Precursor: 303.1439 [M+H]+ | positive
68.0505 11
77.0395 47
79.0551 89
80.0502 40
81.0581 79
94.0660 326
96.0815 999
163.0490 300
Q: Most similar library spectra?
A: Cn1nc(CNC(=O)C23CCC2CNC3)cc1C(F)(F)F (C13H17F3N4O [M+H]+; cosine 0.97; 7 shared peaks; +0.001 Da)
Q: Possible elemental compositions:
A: C10H19ClN8O (-1.4 ppm), C11H22F3N2O2P (-1.6 ppm), C13H17F3N4O (+3.9 ppm), C11H22N6S2 (+6.2 ppm), C10H18N6O5 (+9.1 ppm); 35 CHNOPSFCl formulas within 10 ppm
Q: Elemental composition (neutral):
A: C13H17F3N4O
Q: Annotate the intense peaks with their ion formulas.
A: 163.0490 C6H6F3N2+; 96.0815 C6H10N+
Q: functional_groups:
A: amide; secondary amine; pyrrolidine; pyrazole; trifluoromethyl
Q: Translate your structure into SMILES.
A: Cn1nc(C(F)(F)F)cc1CNC(=O)C12CCC1CNC2
Q: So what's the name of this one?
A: rac-(1R,5R)-N-{[1-methyl-3-(trifluoromethyl)-1H-pyrazol-5-yl]methyl}-3-azabicyclo[3.2.0]heptane-1-carboxamide
Q: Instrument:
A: Bruker timsTOF Pro 2
Q: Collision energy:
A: 40 eV
